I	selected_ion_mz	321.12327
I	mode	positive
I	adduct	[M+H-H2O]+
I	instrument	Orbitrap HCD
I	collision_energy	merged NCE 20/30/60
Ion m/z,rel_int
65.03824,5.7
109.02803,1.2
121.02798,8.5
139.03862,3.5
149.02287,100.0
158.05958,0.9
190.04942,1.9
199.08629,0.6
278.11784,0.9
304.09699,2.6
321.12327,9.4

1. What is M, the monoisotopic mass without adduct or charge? 338.1267
2. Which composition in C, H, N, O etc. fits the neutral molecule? C19H18N2O4
3. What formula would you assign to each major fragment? 149.02287 C8H5O3+, 121.02798 C7H5O2+, 65.03824 C5H5+
4. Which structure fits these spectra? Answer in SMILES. Cn1ccc2cc(C(O)CNC(=O)c3ccc4c(c3)OCO4)ccc21
